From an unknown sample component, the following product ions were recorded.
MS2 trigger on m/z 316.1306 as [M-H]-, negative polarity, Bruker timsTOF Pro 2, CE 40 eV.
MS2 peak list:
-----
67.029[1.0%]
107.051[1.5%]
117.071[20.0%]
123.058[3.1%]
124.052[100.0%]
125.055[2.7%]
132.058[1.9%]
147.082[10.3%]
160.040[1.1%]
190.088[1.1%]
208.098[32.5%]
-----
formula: C16H19N3O4
smiles: COc1cccc(C(C)(CC(=O)O)NC(=O)Cn2cccn2)c1
